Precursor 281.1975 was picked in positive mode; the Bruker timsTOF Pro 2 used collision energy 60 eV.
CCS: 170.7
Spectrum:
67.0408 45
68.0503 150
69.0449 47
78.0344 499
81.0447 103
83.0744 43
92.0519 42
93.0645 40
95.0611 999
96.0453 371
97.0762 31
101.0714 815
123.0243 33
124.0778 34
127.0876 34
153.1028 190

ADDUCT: [M+H]+
PRECURSOR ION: C14H25N4O2+
FRAGMENTS: 101.0714 C4H9N2O+, 95.0611 C5H7N2+, 78.0344 C5H4N+
FORMULA: C14H24N4O2
RDBE: 5
GROUPS: urea, pyrazole
SMILES: CC(C)OC1CC(NC(=O)N(C)CCn2cccn2)C1
NAME: 1-methyl-1-[2-(1H-pyrazol-1-yl)ethyl]-3-[(1s,3s)-3-(propan-2-yloxy)cyclobutyl]urea
